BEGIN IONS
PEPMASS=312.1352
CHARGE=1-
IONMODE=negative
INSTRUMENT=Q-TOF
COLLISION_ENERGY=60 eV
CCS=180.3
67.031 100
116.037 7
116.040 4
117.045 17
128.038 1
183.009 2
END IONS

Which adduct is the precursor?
[M-H]-
Formulas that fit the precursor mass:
C15H21F2N3S (+0.2 ppm), C17H19N3O3 (-0.5 ppm), C10H25ClN5O2P (-3.1 ppm), C15H24NO4P (-5.8 ppm); 35 CHNOPSFCl formulas within 10 ppm
Formula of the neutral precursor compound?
C17H19N3O3
Note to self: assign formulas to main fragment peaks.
67.031 C3H3N2-
Suggested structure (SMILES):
CCOC(=O)c1ccc(-n2ccnc2)c(NC(=O)C2CCC2)c1
